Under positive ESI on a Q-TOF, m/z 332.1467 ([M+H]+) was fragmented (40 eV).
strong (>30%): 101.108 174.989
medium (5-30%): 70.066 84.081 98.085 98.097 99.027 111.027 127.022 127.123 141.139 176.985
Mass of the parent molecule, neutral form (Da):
331.1388
Determine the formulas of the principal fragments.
174.989 C6H7O2S2+; 141.139 C8H17N2+; 127.123 C7H15N2+; 101.108 C5H13N2+; 99.027 C5H7S+
Which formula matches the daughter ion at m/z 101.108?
C5H13N2+
Neutral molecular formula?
C14H25N3O2S2
Unsaturation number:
4
Which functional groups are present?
tertiary amine, sulfonamide, piperazine, thiophene
Structure, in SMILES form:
C(NS(=O)(=O)c1ccc(CC)s1)C(C)N1CCN(C)CC1
Common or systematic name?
5-ethyl-N-[2-(4-methylpiperazin-1-yl)propyl]thiophene-2-sulfonamide
